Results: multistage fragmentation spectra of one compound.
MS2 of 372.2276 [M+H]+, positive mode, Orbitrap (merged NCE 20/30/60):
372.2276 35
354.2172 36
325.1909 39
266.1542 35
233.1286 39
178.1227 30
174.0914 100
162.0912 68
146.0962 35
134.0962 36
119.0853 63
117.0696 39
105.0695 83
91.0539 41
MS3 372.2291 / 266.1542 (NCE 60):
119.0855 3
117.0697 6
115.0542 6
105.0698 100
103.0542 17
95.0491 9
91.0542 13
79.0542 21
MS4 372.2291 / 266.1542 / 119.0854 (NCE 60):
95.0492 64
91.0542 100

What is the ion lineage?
C21H30N3O3+, minus C3H10N2O2 gives C18H20NO+
Q: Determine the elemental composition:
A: C21H29N3O3
Q: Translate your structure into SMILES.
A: CC(=O)NCC12CC(C(=O)NCCc3ccccc3)(C1)C1(CCNCC1)O2
